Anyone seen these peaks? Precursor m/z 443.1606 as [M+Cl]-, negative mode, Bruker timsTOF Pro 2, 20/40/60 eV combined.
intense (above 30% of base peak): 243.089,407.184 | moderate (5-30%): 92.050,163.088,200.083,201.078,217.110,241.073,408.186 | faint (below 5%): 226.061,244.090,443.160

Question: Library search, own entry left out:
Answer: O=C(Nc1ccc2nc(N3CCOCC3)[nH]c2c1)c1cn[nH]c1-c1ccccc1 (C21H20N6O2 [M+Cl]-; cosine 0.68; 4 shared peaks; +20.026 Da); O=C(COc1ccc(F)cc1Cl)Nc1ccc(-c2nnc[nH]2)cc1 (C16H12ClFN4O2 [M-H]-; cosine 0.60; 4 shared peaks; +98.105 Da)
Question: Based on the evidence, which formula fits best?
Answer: C21H24N6O3
Question: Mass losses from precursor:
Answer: ClH (hydrogen chloride) to 407.184
Question: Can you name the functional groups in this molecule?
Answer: amide, benzene ring, pyrazole, pyrimidine
Question: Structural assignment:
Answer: c12nc(C)c(CCC(=O)Nc3cccc(C(=O)NCC)c3)c(C)n1ncc2C(N)=O
